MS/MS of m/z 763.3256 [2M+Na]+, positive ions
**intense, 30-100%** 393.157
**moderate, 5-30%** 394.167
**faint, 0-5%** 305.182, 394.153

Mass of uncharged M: 370.1675. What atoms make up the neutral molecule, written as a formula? C16H26N4O4S. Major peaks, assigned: 393.157 C16H26N4NaO4S+. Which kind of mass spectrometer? Bruker timsTOF Pro 2. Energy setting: 40 eV. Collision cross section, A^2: 268.6.
